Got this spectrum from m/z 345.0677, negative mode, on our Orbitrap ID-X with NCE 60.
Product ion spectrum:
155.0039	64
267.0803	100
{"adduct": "[M+Cl]-", "formula": "C14H18N2O4S", "precursor_ion": "C14H18ClN2O4S-", "smiles": "COC(=O)c1csc(NC(=O)C2(C)CCN(C(C)=O)C2)c1"}
